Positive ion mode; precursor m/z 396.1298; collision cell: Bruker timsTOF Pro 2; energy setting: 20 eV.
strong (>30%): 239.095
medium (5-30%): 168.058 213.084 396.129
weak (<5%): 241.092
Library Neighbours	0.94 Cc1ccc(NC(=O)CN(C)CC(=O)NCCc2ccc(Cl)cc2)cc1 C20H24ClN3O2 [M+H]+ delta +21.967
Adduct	[M+H]+
Formula	C19H20ClF2N3O2
Smiles	CN(CC(=O)NCCc1ccc(Cl)cc1)CC(=O)Nc1cc(F)cc(F)c1
